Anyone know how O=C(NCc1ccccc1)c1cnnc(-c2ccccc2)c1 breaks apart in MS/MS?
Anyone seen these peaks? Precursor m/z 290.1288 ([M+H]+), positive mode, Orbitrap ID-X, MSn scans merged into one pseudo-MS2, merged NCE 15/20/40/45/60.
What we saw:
54.0337 8
91.0541 44 C7H7+
103.0541 2
104.0494 4 C7H6N+
128.0494 3
130.0651 11
156.0681 5 C10H8N2+
157.0759 14 C10H9N2+
158.0600 3
185.0709 11 C11H9N2O+
290.1289 100 C18H16N3O+
